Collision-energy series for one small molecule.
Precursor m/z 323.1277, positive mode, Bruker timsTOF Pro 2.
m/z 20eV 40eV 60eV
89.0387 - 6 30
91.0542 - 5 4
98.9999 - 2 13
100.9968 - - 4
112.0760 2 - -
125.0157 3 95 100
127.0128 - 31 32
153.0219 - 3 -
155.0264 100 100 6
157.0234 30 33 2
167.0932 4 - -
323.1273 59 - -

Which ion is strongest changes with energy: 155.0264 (C8H8ClO+) at the low end, 125.0157 (C7H6Cl+) at the high end.
Which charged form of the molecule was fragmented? [M+H]+
Annotated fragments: 155.0264 C8H8ClO+; 125.0157 C7H6Cl+; 98.9999 C5H4Cl+; 89.0387 C7H5+
Formula: C15H19ClN4O2
Molecular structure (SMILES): c1cc(CN2CC(OC)C(c3c[nH]nn3)C2)c(OC)cc1Cl
